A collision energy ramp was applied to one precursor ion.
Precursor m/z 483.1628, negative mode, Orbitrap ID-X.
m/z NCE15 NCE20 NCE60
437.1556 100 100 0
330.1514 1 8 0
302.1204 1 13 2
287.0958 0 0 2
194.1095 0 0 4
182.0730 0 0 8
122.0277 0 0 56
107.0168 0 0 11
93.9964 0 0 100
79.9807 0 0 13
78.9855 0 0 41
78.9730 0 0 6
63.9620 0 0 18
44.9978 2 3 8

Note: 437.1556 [C21H29N2O4S2-] is the top peak at low CE, replaced by 93.9964 [CH4NO2S-] once the energy is high.
1. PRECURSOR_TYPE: [M+HCOO]-
2. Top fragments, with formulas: 437.1556 C21H29N2O4S2-; 122.0277 C3H8NO2S-; 107.0168 C3H7O2S-; 93.9964 CH4NO2S-; 79.9807 H2NO2S-; 78.9855 CH3O2S-; 63.9620 O2S-
3. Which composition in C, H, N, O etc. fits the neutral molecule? C21H30N2O4S2
4. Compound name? Mibampator
5. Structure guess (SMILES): CC(CNS(=O)(=O)C(C)C)c1ccc(-c2ccc(CCNS(C)(=O)=O)cc2)cc1
